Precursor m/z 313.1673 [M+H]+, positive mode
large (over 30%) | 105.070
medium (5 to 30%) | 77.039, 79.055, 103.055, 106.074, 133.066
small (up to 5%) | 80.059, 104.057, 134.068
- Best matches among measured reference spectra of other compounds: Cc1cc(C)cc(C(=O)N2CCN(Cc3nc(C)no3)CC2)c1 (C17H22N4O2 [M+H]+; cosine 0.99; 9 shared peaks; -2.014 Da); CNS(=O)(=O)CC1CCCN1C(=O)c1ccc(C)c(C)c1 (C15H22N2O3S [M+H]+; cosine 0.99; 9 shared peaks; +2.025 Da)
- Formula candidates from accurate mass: C17H20N4O2 (+4.5 ppm), C9H24N6O4S (+6.6 ppm), C14H30ClO3P (-6.7 ppm), C14H21F5N2 (-7.9 ppm); 31 CHNOPSFCl formulas within 10 ppm
- Composition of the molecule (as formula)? C17H20N4O2
- Can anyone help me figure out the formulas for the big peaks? 105.070 C8H9+, 103.055 C8H7+, 77.039 C6H5+
- Predicted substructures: amide; lactam; benzene ring; pyrazole
- SMILES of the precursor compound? O=C1C(NC(=O)c2cccc(C)c2C)CCN1c1cnn(C)c1
- Instrument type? Bruker timsTOF Pro 2
- Which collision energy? 60 eV
